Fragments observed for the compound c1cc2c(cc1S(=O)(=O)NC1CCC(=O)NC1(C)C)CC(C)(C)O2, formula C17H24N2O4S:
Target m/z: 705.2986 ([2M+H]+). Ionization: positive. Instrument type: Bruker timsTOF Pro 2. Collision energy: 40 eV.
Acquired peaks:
| m/z | rel. int. |
|---|---|
| 126.0920 | 14 |
| 211.0428 | 49 |
| 336.1267 | 5 |
| 353.1528 | 100 |
